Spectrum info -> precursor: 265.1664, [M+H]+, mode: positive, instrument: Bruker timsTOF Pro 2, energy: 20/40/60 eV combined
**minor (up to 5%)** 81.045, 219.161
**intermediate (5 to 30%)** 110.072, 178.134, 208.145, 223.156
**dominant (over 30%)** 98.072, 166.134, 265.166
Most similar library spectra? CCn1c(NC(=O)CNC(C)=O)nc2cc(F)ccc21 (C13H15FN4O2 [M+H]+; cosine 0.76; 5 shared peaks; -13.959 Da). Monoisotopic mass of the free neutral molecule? 264.1586. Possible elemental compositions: C13H20N4O2 (+1.9 ppm), C13H28OS2 (+3.7 ppm), C11H25N2O3P (-4.4 ppm), C8H21ClN8 (+5.1 ppm), C12H24O6 (+6.9 ppm); 7 CHNOPSFCl formulas within 10 ppm. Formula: C13H20N4O2. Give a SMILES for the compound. C(NC(C)=O)C(=O)Nc1cc(C2CCCC2)nn1C.
